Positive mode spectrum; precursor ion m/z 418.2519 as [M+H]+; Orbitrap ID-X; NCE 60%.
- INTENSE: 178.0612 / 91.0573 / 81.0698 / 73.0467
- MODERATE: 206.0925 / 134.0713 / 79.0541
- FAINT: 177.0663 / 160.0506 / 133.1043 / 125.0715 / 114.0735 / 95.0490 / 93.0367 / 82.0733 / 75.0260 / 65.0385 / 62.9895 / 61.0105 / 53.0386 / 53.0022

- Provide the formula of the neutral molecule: C22H35N3O3Si
- Product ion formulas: 206.0925 C10H12N3O2+, 178.0612 C8H8N3O2+, 134.0713 C7H8N3+, 133.1043 C6H17OSi+, 81.0698 C6H9+, 79.0541 C6H7+, 73.0467 C3H9Si+, 53.0386 C4H5+
- Notes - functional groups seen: ester; benzene ring; imidazole
- What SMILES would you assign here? CCOC(=O)c1ccc2c(c1)nc(N)n2C1CCC(O[Si](C)(C)C(C)(C)C)CC1
